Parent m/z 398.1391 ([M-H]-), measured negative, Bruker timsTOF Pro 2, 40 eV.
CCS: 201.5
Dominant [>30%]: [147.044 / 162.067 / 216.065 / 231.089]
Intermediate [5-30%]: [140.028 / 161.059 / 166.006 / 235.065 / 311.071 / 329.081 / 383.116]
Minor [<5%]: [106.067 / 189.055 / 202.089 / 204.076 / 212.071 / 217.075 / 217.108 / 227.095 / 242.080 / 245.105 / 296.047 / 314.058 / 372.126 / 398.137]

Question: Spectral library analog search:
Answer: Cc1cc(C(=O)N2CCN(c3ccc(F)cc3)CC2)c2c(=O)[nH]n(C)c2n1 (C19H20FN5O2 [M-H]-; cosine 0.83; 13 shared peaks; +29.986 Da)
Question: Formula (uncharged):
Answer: C20H22ClN5O2
Question: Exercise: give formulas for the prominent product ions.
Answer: 383.116 C19H18ClN5O2-; 235.065 C12H12ClN2O-; 231.089 C11H11N4O2-; 162.067 C8H8N3O-; 140.028 C7H7ClN-; 106.067 C7H8N-
Question: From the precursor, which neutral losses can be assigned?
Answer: CH3 (a methyl radical) to 383.116
Question: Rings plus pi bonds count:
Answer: 12
Question: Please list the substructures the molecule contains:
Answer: amide; aniline nitrogen; benzene ring; pyridine; piperazine; pyrazole; aryl chloride
Question: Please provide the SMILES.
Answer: Cc1cc(C(=O)N2CCN(c3cc(Cl)ccc3C)CC2)c2c(=O)[nH]n(C)c2n1
